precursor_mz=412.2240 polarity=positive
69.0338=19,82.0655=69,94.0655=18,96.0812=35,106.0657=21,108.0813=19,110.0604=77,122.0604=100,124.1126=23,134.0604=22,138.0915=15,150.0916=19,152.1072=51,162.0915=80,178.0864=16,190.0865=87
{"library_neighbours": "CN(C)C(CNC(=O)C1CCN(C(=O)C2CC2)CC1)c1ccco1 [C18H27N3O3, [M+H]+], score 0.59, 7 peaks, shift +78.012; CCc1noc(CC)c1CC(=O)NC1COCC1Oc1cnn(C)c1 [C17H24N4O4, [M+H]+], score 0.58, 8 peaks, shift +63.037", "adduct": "[M+H]+", "candidate_formulas": "C21H34NO5P (-1.8 ppm), C23H29N3O4 (+2.2 ppm), C17H31F2N3O6 (-3.3 ppm), C13H33N9O2S2 (-7.6 ppm), C16H34N3O7P (+8.0 ppm); 79 CHNOPSFCl formulas within 10 ppm", "formula": "C23H29N3O4", "precursor_ion": "C23H30N3O4+", "fragments": "190.0865 C11H12NO2+, 162.0915 C10H12NO+, 122.0604 C7H8NO+, 110.0604 C6H8NO+, 82.0655 C5H8N+", "smiles": "O=C(COc1cccc(N2CCCC2=O)c1)N1CCC2C(CCC(=O)N2C2CC2)C1", "name": "1-cyclopropyl-6-{2-[3-(2-oxopyrrolidin-1-yl)phenoxy]acetyl}-decahydro-1,6-naphthyridin-2-one", "instrument": "Bruker timsTOF Pro 2", "collision_energy": "60 eV", "ccs": "189.2"}
